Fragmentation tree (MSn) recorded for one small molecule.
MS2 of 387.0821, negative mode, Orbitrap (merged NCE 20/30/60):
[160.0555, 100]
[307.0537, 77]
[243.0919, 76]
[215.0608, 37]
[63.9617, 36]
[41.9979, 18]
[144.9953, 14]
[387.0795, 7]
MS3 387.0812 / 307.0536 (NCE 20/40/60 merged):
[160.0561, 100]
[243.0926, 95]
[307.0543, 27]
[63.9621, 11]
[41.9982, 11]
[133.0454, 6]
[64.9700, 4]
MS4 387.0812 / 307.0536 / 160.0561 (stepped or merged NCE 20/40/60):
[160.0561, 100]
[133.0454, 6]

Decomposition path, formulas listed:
C19H16FN2O4S-, minus C2H5FO2 gives C17H11N2O2S-
adduct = [M-H]-
formula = C19H17FN2O4S
smiles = O=C(c1cc(-c2ccc(F)cc2)c[nH]1)N1CC(S(=O)(=O)Cc2ccco2)C1
